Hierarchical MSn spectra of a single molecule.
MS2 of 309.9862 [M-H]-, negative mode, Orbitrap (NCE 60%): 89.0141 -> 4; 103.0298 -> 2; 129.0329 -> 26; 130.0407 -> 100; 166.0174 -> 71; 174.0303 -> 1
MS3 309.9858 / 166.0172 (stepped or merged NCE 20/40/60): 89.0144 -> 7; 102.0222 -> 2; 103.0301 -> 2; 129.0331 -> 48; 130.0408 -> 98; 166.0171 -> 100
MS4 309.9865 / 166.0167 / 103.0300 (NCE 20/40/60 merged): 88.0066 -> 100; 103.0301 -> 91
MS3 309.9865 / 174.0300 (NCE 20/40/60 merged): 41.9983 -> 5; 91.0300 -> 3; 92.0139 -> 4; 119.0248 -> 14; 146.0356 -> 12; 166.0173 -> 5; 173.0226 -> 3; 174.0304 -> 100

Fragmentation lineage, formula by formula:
C11H5ClN3O6-, minus C4O6 gives C7H5ClN3-
C11H5ClN3O6-, minus C3HClO4 gives C8H4N3O2-
FORMULA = C11H6ClN3O6
SMILES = C(=O)(O)C(=O)Nc1cc(C#N)cc(NC(=O)C(=O)O)c1Cl
NAME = Lodoxamide
